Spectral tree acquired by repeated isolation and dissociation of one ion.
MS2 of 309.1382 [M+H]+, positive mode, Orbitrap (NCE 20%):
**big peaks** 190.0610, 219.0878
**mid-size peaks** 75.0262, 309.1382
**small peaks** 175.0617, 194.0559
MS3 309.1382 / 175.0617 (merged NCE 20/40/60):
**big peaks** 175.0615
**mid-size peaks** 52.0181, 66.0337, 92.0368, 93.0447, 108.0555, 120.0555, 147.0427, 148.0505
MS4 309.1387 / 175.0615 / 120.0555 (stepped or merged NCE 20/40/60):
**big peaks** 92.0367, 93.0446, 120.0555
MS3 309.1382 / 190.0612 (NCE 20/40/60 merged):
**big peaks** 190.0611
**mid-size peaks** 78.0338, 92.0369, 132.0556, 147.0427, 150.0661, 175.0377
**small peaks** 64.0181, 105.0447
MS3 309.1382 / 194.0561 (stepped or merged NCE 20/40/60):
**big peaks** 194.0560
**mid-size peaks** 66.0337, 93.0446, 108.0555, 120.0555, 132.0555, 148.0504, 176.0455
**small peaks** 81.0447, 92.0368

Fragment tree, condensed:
C14H21N4O2S+, minus C6H14OS gives C8H7N4O+, minus C2HNO gives C6H6N3+
C14H21N4O2S+, minus C5H13NS gives C9H8N3O2+
FORMULA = C14H20N4O2S
SMILES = C(=O)(NCCSC(C)C)c1cnc2c(cnn2C)c1OC
